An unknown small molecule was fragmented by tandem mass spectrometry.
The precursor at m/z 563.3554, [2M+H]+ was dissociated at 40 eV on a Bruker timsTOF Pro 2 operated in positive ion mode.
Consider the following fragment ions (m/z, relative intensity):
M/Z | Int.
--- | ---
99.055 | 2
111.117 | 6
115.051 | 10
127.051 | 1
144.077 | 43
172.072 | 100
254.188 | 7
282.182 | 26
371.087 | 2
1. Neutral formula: C14H23N3O3
2. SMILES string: CC1CCCC(NC(=O)C(=O)N2CCNC(=O)C2)CC1
